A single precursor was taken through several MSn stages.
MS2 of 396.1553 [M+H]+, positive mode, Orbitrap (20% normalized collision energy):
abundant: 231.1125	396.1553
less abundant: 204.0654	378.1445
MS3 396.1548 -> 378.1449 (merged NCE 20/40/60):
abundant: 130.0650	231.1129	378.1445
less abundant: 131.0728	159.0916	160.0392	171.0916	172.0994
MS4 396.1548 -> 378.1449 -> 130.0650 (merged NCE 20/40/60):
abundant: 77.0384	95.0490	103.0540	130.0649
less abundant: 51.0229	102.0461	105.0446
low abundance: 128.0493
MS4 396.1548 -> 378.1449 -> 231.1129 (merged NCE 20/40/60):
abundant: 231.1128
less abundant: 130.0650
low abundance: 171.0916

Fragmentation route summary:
C21H22N3O5+ -(H2O)-> C21H20N3O4+ -(C12H12N2O4)-> C9H8N+
C21H22N3O5+ -(H2O)-> C21H20N3O4+ -(C8H5NO2)-> C13H15N2O2+
What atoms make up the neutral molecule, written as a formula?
C21H21N3O5
SMILES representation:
c1cc(N2CCOCC2=O)ccc1NCC(O)CN1C(=O)c2ccccc2C1=O
